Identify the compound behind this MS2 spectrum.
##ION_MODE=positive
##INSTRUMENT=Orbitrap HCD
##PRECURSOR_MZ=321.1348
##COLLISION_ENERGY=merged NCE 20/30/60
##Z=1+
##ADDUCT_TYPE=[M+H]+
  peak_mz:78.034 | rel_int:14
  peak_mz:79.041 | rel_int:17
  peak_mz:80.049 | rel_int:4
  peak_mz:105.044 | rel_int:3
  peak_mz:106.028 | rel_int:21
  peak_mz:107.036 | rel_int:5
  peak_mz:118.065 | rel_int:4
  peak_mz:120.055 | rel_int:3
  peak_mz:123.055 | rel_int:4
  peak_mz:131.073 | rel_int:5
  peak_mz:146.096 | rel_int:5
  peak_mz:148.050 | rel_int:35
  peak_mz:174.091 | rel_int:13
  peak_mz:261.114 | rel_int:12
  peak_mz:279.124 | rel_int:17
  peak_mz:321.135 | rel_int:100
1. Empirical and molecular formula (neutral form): C18H16N4O2
2. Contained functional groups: lactam; benzene ring; pyridine
3. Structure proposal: c1cnccc1-c1nc(C2CC(=O)N(c3cccc(C)c3)C2)no1
